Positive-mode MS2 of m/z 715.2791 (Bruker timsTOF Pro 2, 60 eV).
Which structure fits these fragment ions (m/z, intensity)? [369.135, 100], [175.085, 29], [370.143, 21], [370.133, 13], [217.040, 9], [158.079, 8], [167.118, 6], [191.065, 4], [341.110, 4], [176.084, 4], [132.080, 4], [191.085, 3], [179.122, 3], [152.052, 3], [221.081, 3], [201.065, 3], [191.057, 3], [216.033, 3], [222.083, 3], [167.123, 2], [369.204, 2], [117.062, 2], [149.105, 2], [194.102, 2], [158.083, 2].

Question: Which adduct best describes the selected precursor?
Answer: [2M+Na]+
Question: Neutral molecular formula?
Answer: C17H22N4O2S
Question: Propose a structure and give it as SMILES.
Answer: O(CC)c1cc(CNC(=O)NC(c2nc(C)cs2)C2CC2)ccn1
